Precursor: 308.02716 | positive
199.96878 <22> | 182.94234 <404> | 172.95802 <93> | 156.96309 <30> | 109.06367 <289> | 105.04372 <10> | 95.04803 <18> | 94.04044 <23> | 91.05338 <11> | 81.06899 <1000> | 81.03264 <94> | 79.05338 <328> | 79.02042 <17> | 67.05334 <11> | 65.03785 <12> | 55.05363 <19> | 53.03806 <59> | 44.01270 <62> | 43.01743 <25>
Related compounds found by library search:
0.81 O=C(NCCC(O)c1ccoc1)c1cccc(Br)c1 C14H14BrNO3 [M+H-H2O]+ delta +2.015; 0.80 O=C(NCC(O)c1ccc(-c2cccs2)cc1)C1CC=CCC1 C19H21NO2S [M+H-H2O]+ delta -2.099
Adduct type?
[M+H]+
neutral_monoisotopic_mass:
307.0208
Anyone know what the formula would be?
C14H14BrNO2
Formula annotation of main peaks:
182.94234 C7H4BrO+; 81.06899 C6H9+; 79.05338 C6H7+
Hydrogen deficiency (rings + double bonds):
8
Detected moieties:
amide; benzene ring; furan; aryl bromide
Structure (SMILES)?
CC(Cc1ccoc1)NC(=O)c1cccc(Br)c1
Which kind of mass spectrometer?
Orbitrap ID-X
Which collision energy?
NCE 60%
